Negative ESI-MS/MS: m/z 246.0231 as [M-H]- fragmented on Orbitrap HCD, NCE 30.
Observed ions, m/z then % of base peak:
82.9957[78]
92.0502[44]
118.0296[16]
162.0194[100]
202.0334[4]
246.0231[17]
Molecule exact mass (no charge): 247.0303. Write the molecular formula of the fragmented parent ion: C12H8NO3S-. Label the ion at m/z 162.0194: C8H4NO3-. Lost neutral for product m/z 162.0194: C4H4S. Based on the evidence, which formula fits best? C12H9NO3S. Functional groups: carboxylic acid; amide; benzene ring; thiophene. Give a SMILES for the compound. O=C(O)c1ccc(NC(=O)c2cccs2)cc1.
